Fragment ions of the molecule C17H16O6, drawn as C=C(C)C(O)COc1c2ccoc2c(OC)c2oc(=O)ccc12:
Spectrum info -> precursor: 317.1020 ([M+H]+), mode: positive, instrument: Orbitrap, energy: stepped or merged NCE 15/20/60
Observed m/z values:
BEGIN PEAKS
160.0155/11
175.0392/35
188.0105/23
203.0340/17
218.0212/18
231.0290/100
233.0446/64
317.1025/10
END PEAKS
